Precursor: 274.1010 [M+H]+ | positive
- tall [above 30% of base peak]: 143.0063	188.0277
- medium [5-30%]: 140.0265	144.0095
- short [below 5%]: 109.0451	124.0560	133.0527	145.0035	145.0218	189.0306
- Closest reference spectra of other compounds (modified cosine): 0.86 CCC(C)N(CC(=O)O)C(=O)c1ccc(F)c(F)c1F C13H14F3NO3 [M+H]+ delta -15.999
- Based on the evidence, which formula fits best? C13H17ClFNO2
- Which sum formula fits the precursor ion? C13H18ClFNO2+
- Annotate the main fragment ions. 188.0277 C8H8ClFNO+; 143.0063 C7H5ClF+; 140.0265 C7H7ClN+; 109.0451 C7H6F+
- Hydrogen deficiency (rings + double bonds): 5
- Assigned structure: CC(C)(CCO)NC(=O)Cc1c(F)cccc1Cl
- State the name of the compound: 2-(2-chloro-6-fluorophenyl)-N-(4-hydroxy-2-methylbutan-2-yl)acetamide
- Instrument: Bruker timsTOF Pro 2
- Collision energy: 40 eV
- CCS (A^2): 156.4
